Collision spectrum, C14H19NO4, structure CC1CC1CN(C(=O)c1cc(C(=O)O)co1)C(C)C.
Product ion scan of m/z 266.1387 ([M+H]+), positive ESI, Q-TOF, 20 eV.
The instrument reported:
HIGH (> 30 %): m/z 139.0030 [C6H3O4+] 156.0297 [C6H6NO4+] 168.0295 [C7H6NO4+] 210.0766 [C10H12NO4+] 266.1392 [C14H20NO4+]
MID (5–30 %): m/z 198.0765 [C9H12NO4+] 224.0923 [C11H14NO4+]
LOW (≤ 5 %): m/z 182.0453 [C8H8NO4+]
